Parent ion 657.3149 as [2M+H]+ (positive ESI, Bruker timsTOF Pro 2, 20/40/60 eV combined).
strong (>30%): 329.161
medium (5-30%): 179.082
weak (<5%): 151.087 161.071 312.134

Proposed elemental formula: C17H20N4O3
Compound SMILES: CC(=O)Nc1cccc(NC(=O)c2ncoc2C2CCNCC2)c1
Structure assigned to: N-(3-acetamidophenyl)-5-(piperidin-4-yl)-1,3-oxazole-4-carboxamide
